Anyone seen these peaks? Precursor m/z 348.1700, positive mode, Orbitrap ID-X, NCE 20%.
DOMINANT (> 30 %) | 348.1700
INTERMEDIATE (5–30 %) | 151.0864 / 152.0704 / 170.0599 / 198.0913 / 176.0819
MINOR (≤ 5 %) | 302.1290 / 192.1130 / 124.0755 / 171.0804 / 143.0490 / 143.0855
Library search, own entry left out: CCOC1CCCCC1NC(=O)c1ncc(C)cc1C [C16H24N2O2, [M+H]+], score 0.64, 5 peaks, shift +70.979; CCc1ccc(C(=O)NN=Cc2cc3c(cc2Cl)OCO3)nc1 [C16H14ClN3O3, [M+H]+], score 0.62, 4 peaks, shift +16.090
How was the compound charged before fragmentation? [M+H]+
What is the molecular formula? C21H21N3O2
Interpreted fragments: 302.1290 C19H16N3O+, 198.0913 C13H12NO+, 176.0819 C9H10N3O+, 170.0599 C11H8NO+, 151.0864 C8H11N2O+
List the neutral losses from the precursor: C2H6O (ethanol) to 302.1290
What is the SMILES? CCOc1ccc2ccccc2c1C=NNC(=O)c1ccc(CC)cn1
What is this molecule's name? N'-[(2-ethoxy-1-naphthyl)methylene]-5-ethyl-2-pyridinecarbohydrazide
